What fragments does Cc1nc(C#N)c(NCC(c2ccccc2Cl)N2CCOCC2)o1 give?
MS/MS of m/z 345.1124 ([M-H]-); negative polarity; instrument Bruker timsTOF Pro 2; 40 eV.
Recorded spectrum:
big peaks, > 30 %	106.0047 [C4N3O-], 121.0276
mid-size peaks, 5–30 %	152.0268 [C8H7ClN-], 122.0350 [C5H4N3O-]
Ion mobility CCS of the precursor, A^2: 184.5
